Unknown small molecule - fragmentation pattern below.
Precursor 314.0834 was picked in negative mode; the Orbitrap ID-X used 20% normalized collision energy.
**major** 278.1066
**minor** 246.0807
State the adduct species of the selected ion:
[M+Cl]-
Identify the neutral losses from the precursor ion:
ClH (hydrogen chloride) to 278.1066
Identify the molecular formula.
C11H21NO5S
Tentative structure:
C1CC(NS(=O)(=O)C(C)COC)CCC1C(=O)O
